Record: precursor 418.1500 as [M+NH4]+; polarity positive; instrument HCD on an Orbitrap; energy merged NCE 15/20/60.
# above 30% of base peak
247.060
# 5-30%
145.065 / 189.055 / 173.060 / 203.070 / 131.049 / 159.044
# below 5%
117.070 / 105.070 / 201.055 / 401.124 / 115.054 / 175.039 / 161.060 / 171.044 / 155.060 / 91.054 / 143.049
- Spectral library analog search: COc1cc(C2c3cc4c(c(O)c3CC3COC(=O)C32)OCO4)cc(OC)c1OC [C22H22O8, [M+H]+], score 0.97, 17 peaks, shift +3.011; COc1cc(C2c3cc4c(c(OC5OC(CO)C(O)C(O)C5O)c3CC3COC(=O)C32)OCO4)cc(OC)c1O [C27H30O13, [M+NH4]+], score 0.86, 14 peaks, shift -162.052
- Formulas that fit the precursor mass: C21H20O8 (+0.9 ppm), C12H17ClF4N8O (+2.9 ppm), C13H23F2N4O4PS (+4.0 ppm), C15H22F2O10 (-4.8 ppm); 93 CHNOPSFCl formulas within 5 ppm
- Candidate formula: C21H20O8
- Key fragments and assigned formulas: 247.060 C13H11O5+; 189.055 C11H9O3+; 145.065 C10H9O+
- Is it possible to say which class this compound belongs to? Lignan lactones
- Predicted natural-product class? Shikimates and Phenylpropanoids / Lignans / Arylnaphthalene and aryltetralin lignans
- Structure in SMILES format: COc1cc(C2c3cc4c(c(O)c3CC3COC(=O)C32)OCO4)cc(OC)c1O
- Name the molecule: 4-hydroxy-9-(4-hydroxy-3,5-dimethoxy-phenyl)-5a,6,8a,9-tetrahydro-5H-isobenzofuro[6,5-f][1,3]benzodioxol-8-one
- What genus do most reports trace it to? Podophyllum
